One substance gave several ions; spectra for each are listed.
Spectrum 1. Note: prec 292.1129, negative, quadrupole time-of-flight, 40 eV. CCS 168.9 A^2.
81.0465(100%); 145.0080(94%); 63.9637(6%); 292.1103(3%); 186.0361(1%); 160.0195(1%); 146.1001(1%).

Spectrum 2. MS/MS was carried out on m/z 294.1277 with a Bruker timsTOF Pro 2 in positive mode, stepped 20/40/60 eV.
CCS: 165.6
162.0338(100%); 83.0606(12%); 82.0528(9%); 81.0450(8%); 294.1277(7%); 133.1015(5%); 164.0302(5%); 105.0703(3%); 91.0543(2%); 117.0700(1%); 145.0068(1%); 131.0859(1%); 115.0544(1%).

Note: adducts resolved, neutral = 293.1202 from 292.1129 as [M-H]-; 293.1204 from 294.1277 as [M+H]+.
Q: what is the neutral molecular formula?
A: C14H19N3O2S
Q: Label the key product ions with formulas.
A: from the [M-H]- precursor, 145.0080 C4H5N2O2S-, 81.0465 C4H5N2-, 63.9637 O2S-
Q: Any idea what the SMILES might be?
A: Cc1cc(C)cc(C(C)NS(=O)(=O)c2cn(C)cn2)c1
Q: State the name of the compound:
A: N-[1-(3,5-dimethylphenyl)ethyl]-1-methyl-1H-imidazole-4-sulfonamide
